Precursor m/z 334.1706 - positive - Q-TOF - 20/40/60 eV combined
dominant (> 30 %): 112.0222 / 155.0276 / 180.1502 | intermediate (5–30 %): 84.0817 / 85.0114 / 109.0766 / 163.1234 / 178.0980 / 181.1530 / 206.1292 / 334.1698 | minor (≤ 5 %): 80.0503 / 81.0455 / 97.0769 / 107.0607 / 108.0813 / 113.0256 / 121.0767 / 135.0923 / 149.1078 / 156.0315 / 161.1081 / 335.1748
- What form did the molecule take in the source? [M+H]+
- Which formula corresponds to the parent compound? C16H23N5OS
- Annotation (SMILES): CCn1cc(C2CCN(C(=O)NCCc3cscn3)CC2)cn1
